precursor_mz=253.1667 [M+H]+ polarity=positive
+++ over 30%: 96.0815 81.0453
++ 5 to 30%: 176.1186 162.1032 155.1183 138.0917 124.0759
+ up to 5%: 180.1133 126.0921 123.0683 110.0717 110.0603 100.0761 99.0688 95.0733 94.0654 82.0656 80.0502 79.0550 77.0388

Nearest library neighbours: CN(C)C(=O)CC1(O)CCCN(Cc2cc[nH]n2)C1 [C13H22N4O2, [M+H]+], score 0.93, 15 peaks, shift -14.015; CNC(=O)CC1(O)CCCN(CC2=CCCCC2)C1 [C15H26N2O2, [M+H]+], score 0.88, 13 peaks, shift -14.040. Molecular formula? C12H20N4O2. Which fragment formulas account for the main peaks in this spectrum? 176.1186 C10H14N3+; 155.1183 C8H15N2O+; 138.0917 C8H12NO+; 96.0815 C6H10N+; 81.0453 C4H5N2+. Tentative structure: CNC(=O)CC1(O)CCCN(Cc2cc[nH]n2)C1. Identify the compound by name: 2-{3-hydroxy-1-[(1H-pyrazol-3-yl)methyl]piperidin-3-yl}-N-methylacetamide. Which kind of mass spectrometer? Bruker timsTOF Pro 2. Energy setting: 40 eV. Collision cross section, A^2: 157.4.
